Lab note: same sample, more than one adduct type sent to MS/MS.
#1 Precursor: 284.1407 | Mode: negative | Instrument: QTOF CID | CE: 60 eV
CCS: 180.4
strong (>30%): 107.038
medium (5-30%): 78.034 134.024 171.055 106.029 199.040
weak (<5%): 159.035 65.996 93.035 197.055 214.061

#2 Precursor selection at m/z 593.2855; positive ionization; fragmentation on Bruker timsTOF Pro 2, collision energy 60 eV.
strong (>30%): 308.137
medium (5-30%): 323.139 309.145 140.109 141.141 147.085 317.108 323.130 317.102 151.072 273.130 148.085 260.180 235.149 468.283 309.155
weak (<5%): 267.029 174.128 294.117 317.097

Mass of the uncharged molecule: 285.1480 from 284.1407 as [M-H]-; 285.1481 from 593.2855 as [2M+Na]+.
formula	C16H19N3O2
smiles	Cn1cc(C(=O)Nc2ccc(OC3CCCC3)cc2)cn1
